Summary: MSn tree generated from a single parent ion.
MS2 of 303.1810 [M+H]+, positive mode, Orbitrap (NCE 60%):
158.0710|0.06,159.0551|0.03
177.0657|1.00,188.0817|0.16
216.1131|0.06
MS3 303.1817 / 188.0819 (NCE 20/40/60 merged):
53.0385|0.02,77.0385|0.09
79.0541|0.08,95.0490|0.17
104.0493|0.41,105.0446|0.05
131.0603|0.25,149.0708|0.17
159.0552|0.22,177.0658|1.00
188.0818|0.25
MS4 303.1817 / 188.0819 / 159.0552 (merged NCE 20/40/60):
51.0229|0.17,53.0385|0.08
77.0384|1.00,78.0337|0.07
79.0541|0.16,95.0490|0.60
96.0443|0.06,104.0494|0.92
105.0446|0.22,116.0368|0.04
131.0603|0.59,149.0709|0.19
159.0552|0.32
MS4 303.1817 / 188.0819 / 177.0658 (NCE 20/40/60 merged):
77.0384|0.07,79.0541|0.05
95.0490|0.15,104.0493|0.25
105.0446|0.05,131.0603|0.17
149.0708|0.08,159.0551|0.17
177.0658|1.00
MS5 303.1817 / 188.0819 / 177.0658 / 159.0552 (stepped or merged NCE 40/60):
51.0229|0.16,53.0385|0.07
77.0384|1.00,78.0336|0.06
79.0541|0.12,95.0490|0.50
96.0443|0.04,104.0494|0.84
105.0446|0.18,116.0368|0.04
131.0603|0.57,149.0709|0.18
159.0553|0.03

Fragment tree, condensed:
C16H23N4O2+, minus C6H13NO gives C10H10N3O+, minus CH3N gives C9H7N2O+
{"formula": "C16H22N4O2", "smiles": "Cc1ccn2cc(C(=O)NCCCN3CCOCC3)nc2c1"}
